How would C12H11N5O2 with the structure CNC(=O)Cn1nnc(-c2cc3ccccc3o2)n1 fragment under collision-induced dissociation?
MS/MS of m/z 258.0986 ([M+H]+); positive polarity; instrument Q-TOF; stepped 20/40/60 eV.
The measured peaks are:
187.0873 100
258.0989 85
72.0448 73
158.0599 56
215.0819 49
144.0452 45
143.0376 18
89.0393 12
115.0621 12
173.0720 11
116.0498 7
87.0560 6
132.0447 5
115.0427 4
131.0493 4
171.0568 3
145.0771 3
77.0393 2
Collision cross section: 159.0
